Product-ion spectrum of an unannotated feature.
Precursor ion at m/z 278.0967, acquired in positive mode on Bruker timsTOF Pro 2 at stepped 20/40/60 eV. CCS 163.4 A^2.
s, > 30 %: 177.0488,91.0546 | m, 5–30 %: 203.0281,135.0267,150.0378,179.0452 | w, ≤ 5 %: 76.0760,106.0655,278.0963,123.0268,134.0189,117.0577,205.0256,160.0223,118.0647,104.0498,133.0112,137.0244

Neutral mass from [M+H]+: 278.0967 - 1.0073 = 277.0894 Da.
Exam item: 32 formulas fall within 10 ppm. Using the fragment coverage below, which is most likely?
C7H14F3N3O5 +3.1 ppm, 60%
C13H15N3O2S +3.3 ppm, 95%
C12H17ClFNO3 +4.8 ppm, 76%
C8H13F2N7S -9.7 ppm, 83%
Fragment-based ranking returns C13H15N3O2S; error = +3.3 ppm, RDBE = 8.
The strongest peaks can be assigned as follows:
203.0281 C10H7N2OS+, loss of C3H9NO
177.0488 C9H9N2S+, loss of C4H7NO2
76.0760 C3H10NO+, loss of C10H6N2OS
The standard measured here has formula C13H15N3O2S and structure CC(CO)NC(=O)Nc1ncc(-c2ccccc2)s1.
